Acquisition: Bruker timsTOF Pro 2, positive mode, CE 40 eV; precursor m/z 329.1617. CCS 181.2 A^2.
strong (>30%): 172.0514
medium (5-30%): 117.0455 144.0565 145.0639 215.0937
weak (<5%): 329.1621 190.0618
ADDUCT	[M+H]+
NEUTRAL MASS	328.1535
PRECURSOR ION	C17H21N4O3+
FORMULA	C17H20N4O3
RDBE	10
GROUPS	amide, aniline nitrogen, benzene ring, morpholine, pyrimidine
NAME	7-[3-(oxolan-2-yl)morpholine-4-carbonyl]quinazolin-4-amine
SMILES	Nc1ncnc2cc(C(=O)N3CCOCC3C3CCCO3)ccc12
